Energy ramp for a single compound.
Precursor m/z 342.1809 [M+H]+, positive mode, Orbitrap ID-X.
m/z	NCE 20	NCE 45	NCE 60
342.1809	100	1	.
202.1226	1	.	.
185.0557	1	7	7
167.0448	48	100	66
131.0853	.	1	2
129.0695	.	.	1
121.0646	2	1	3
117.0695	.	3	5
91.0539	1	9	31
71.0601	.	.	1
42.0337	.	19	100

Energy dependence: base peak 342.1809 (C19H24N3O3+) at low CE -> 42.0337 (C2H4N+) at high CE.
{"fragments": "167.0448 C7H7N2O3+, 91.0539 C7H7+, 42.0337 C2H4N+", "formula": "C19H23N3O3", "smiles": "COc1ncnc(OC)c1C(=O)N1CCC(Cc2ccccc2)CC1"}
